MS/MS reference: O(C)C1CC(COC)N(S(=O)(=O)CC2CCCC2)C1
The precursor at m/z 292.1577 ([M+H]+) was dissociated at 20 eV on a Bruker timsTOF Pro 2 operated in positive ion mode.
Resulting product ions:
{82.066: 19 [C5H8N+], 83.087: 18 [C6H11+], 113.084: 21 [C6H11NO+], 114.092: 68 [C6H12NO+], 146.118: 100 [C7H16NO2+], 196.170: 8, 260.132: 24 [C12H22NO3S+], 292.158: 10 [C13H26NO4S+]}
